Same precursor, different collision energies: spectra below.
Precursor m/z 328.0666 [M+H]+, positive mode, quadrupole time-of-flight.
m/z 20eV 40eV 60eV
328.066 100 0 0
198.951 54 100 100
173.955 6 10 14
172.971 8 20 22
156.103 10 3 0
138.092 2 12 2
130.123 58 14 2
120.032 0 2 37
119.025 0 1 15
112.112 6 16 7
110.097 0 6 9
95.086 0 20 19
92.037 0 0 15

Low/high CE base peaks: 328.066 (C13H19BrN3O2+) / 198.951 (C6H4BrN2O+).
So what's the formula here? C13H18BrN3O2. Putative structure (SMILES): O=C(Nc1ccncc1Br)N1CCCC(CO)CC1. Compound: N-(3-bromopyridin-4-yl)-4-(hydroxymethyl)azepane-1-carboxamide.
